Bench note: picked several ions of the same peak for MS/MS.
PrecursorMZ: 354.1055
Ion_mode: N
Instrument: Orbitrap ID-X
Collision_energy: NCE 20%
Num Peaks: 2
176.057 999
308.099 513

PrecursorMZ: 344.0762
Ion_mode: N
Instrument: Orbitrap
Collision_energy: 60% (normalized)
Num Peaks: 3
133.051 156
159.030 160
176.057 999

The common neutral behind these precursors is 309.1073 from 354.1055 as [M+HCOO]-; 309.1068 from 344.0762 as [M+Cl]-.
- What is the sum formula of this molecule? C12H15N5O5
- For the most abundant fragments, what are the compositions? from the [M+Cl]- precursor, 133.051 C5H9O4-
- Natural-product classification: Carbohydrates / Nucleosides
- Structure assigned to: sangivamycin
- Canonical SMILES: n1cnc2c(c(C(N)=O)cn2C2OC(CO)C(O)C2O)c1N
- Typical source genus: Streptomyces
